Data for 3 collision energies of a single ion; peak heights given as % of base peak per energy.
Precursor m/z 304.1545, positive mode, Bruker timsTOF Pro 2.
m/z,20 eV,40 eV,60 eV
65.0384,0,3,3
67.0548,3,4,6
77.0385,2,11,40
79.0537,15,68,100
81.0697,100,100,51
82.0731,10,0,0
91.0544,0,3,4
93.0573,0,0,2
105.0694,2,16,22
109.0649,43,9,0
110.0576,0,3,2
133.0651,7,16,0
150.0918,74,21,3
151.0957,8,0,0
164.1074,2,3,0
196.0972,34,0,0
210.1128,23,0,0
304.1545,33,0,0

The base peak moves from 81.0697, C6H9+, at the lowest energy to 79.0537, C6H7+, at the highest.
Q: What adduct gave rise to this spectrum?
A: [M+H]+
Q: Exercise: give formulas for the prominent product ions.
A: 210.1128 C11H16NO3+; 196.0972 C10H14NO3+; 150.0918 C9H12NO+; 133.0651 C9H9O+; 109.0649 C7H9O+; 105.0694 C8H9+; 81.0697 C6H9+; 79.0537 C6H7+
Q: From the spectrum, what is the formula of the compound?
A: C17H21NO4
Q: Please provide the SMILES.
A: CC(COc1ccccc1)(NC(=O)C1CC1C1CC1)C(=O)O
